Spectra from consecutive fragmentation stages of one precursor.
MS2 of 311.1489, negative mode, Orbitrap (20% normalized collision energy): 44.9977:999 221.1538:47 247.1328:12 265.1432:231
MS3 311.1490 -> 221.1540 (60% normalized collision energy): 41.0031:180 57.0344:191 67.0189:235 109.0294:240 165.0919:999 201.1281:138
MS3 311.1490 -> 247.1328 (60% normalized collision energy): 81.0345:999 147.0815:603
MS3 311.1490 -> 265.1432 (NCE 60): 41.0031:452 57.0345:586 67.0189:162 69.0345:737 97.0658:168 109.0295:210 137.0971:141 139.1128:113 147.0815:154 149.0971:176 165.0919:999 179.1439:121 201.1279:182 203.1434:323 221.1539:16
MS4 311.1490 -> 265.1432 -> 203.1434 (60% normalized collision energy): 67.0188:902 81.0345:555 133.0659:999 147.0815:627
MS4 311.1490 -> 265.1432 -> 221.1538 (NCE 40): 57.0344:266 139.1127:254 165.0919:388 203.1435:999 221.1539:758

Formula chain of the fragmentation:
C16H23O6- -(C2H2O4)-> C14H21O2-
C16H23O6- -(CH4O3)-> C15H19O3-
C16H23O6- -(CH2O2)-> C15H21O4- -(CH2O3)-> C14H19O-
C16H23O6- -(CH2O2)-> C15H21O4- -(CO2)-> C14H21O2-
Question: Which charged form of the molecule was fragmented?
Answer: [M+HCOO]-
Question: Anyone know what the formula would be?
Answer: C15H22O4
Question: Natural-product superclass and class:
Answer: Terpenoids > Sesquiterpenoids
Question: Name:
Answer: 5,9-dihydroxy-5,7,7-trimethyl-4,5a,6,8,8a,9-hexahydro-1H-azuleno[5,6-c]furan-3-one
Question: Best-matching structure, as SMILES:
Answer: CC1(C)CC2C(O)C3=C(CC(C)(O)C2C1)C(=O)OC3
Question: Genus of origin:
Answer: Lactarius
